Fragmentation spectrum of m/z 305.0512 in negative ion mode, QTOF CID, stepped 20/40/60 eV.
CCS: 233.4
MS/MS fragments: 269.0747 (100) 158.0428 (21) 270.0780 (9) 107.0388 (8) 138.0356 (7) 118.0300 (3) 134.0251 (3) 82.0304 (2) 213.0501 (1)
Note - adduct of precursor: [M+Cl]-
State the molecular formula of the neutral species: C12H12F2N2O3
Resolved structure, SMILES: N(C(=O)C1CCC(=O)N1)c1ccc(OC(F)F)cc1
